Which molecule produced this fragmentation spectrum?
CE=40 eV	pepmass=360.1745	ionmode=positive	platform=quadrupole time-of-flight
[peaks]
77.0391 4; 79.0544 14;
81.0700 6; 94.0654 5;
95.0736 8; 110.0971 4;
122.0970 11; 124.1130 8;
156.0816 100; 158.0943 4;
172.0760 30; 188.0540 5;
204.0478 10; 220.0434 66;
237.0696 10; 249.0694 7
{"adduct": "[M+H]+", "formula": "C19H25N3O2S", "smiles": "Cc1cc(C)c2cccnc2c1S(=O)(=O)N1CC(CN)CC12CCC2", "name": "1-{5-[(5,7-dimethylquinolin-8-yl)sulfonyl]-5-azaspiro[3.4]octan-7-yl}methanamine"}
